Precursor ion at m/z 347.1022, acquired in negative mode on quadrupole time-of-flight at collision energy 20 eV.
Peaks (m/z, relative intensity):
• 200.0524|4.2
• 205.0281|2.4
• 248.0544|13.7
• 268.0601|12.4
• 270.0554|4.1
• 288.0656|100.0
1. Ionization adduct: [M-H]-
2. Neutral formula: C15H16F4N2O3
3. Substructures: amide, alcohol, benzene ring, piperidine, trifluoromethyl, aryl fluoride
4. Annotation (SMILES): NC(=O)CC1(O)CCCN(C(=O)c2cc(F)cc(C(F)(F)F)c2)C1
